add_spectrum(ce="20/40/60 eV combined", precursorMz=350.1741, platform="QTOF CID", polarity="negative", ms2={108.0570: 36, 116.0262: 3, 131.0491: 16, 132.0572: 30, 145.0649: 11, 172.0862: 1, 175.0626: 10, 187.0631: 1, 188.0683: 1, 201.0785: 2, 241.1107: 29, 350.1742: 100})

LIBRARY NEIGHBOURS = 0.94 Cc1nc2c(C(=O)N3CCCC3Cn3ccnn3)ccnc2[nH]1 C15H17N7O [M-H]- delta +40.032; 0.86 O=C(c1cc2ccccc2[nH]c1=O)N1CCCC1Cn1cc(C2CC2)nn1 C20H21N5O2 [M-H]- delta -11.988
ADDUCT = [M-H]-
FORMULA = C18H21N7O
FRAGMENTS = 241.1107 C13H13N4O-, 175.0626 C8H7N4O-, 132.0572 C7H6N3-, 116.0262 C6H2N3-, 108.0570 C5H6N3-
SMILES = c1(C2CC2)cn(CC2CCCN2C(=O)c2ccnc3[nH]c(C)nc23)nn1
